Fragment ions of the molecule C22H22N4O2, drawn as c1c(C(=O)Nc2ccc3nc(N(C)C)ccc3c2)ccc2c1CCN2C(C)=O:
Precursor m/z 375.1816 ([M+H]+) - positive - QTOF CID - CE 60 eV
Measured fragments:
{"mz_array": [118.0657, 144.0448, 145.0765, 146.0607, 172.0875, 188.0713, 305.1531, 331.1559], "intensity_array": [19, 7, 5, 100, 11, 15, 8, 9]}
Ion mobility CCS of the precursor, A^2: 203.6
